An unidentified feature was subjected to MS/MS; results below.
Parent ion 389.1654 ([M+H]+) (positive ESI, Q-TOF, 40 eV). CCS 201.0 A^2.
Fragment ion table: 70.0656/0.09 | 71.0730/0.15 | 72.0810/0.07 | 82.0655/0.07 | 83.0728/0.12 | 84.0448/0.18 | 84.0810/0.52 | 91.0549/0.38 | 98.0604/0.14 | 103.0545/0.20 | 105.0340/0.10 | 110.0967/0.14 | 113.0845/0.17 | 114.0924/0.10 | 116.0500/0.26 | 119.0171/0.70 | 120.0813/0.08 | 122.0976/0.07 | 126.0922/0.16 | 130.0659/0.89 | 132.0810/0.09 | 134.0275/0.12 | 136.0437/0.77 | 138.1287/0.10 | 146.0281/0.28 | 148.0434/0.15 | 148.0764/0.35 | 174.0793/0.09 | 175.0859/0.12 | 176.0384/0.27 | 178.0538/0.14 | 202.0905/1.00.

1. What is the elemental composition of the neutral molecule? C19H24N4O3S
2. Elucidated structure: c1ccccc1-c1cn(CC(=O)N(C2CCCC2)C2CCS(=O)(=O)C2)nn1
